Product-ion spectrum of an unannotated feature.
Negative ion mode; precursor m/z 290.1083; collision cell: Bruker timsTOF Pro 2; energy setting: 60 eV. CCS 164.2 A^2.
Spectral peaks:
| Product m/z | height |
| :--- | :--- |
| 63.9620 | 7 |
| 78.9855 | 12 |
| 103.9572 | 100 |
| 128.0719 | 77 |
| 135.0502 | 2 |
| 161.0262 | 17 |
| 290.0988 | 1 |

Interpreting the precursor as [M-H]- gives M = 290.1083 + 1.0073, i.e. 291.1156 Da.
Within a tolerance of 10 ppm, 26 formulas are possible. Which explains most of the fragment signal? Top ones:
C13H23ClNO2P +0.3 ppm, 83%
C10H18FN5O2S -3.3 ppm, 46%
C11H22N3O2PS -5.0 ppm, 46%
C12H21NO5S +5.3 ppm, 100%
C7H19F2N5O3S -7.2 ppm, 92%
Chosen: C12H21NO5S. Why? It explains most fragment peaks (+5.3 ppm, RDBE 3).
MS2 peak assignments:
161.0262 C6H9O3S-, loss of C6H11NO2
128.0719 C6H10NO2-, loss of C6H10O3S
103.9572 C2O3S-, loss of C10H20NO2
78.9855 CH3O2S-, loss of C11H17NO3
63.9620 O2S-, loss of C12H20NO3
Proposed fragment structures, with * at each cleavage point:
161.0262 *C(=O)CS(=O)(=O)CC(C)C
128.0719 *N1CCCC(C(=O)O)C1
103.9572 *C(=O)CS(*)(=O)=O
Here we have 1-[2-(2-methylpropanesulfonyl)acetyl]piperidine-3-carboxylic acid, C12H21NO5S, whose SMILES is CC(C)CS(=O)(=O)CC(=O)N1CCCC(C(=O)O)C1.
